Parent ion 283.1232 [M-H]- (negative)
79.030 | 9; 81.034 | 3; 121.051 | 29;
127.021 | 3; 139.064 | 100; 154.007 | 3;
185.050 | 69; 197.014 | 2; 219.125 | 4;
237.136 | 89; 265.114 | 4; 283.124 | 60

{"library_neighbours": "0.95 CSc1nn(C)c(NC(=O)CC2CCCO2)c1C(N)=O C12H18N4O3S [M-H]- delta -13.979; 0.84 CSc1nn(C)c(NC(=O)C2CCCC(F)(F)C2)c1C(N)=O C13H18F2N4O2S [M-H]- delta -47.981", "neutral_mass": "284.1307", "candidate_formulas": "C12H20N4O2S (-0.8 ppm), C9H21FN4O3S (-4.8 ppm), C13H21N2O3P (+5.3 ppm); 26 CHNOPSFCl formulas within 10 ppm", "formula": "C12H20N4O2S", "precursor_ion": "C12H19N4O2S-", "fragments": "237.136 C11H17N4O2-, 185.050 C6H9N4OS-, 139.064 C5H7N4O-", "rdbe": "5", "smiles": "CSc1nn(C)c(NC(=O)CC(C)(C)C)c1C(N)=O", "name": "5-(3,3-dimethylbutanamido)-1-methyl-3-(methylsulfanyl)-1H-pyrazole-4-carboxamide", "instrument": "Bruker timsTOF Pro 2", "collision_energy": "stepped 20/40/60 eV", "ccs": "171.8"}
